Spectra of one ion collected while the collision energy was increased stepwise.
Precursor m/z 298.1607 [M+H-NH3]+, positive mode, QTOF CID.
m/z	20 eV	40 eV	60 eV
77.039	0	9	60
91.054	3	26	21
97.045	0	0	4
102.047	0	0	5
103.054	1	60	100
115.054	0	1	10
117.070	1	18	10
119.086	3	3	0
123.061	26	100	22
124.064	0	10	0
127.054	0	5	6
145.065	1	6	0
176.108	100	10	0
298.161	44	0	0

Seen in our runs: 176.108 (C11H14NO+) tops the low-energy scan, 103.054 (C8H7+) tops the high-energy scan.
{"formula": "C19H23FN2O", "smiles": "CC(c1ccccc1F)N(C)C(=O)CCC(N)c1ccccc1"}
